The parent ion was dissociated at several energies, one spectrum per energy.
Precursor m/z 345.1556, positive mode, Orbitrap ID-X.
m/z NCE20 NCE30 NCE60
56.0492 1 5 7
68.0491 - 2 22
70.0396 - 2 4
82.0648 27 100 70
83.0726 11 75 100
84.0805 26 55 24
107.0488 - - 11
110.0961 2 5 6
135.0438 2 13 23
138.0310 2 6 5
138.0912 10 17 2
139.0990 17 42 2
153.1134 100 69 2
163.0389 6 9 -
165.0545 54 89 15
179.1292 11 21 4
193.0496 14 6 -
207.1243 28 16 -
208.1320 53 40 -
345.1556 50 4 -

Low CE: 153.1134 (C7H13N4+) most intense. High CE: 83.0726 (C5H9N+) most intense.
{"adduct": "[M+H]+", "fragments": "207.1243 C10H15N4O+; 193.0496 C10H9O4+; 179.1292 C9H15N4+; 165.0545 C9H9O3+; 153.1134 C7H13N4+; 139.0990 C8H13NO+; 138.0912 C8H12NO+; 135.0438 C8H7O2+", "formula": "C17H20N4O4", "smiles": "CC(Oc1ccc2c(c1)OCO2)C(=O)N1CCC(n2nccn2)CC1"}
